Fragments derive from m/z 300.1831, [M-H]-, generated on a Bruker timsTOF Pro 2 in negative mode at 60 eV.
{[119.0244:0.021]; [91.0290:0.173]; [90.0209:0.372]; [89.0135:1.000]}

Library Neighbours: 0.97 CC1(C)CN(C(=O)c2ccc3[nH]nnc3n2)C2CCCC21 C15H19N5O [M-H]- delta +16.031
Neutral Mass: 301.1903
Candidate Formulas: C16H23N5O (+0.4 ppm), C8H25ClFN9 (-0.6 ppm), C14H28N3O2P (-5.1 ppm), C10H25F2N5O3 (-7.2 ppm), C8H24FN7O4 (+9.9 ppm); 11 CHNOPSFCl formulas within 10 ppm
Formula: C16H23N5O
Groups: amide; pyridine
Smiles: CN(C(=O)c1ccc2[nH]nnc2n1)C1CCCC1C(C)(C)C
